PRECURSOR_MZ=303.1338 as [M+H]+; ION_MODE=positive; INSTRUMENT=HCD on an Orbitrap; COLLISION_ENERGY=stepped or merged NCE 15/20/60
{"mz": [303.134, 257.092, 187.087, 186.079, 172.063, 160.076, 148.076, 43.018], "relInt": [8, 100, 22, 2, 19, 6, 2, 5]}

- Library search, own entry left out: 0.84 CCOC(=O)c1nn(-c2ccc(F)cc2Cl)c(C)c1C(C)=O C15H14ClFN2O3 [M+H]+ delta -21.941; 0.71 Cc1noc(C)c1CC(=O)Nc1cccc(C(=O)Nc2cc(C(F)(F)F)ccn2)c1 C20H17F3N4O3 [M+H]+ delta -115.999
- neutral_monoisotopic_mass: 302.1267
- Candidate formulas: C16H18N2O4 (-0.4 ppm), C8H20ClFN6O3 (-1.4 ppm), C11H18F4N2O3 (+3.9 ppm); 19 CHNOPSFCl formulas within 5 ppm
- Anyone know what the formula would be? C16H18N2O4
- Note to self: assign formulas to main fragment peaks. 257.092 C14H13N2O3+, 187.087 C11H11N2O+, 43.018 C2H3O+
- Resolved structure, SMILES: CCOC(=O)c1nn(-c2cccc(OC)c2)c(C)c1C(C)=O
